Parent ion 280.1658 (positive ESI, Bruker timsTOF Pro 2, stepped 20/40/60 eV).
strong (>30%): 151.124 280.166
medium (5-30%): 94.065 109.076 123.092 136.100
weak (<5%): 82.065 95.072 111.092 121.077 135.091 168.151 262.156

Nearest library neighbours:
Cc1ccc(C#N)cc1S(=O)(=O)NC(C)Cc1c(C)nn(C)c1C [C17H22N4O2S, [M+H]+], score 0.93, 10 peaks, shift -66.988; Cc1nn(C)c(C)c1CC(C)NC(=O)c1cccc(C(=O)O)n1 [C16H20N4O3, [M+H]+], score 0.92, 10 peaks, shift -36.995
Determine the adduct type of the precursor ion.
[M+H]+
Formula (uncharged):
C14H21N3O3
Anyone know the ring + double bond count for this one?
6
Any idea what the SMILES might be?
Cc1nn(C)c(C)c1CC(C)NC(=O)C1CC1C(=O)O
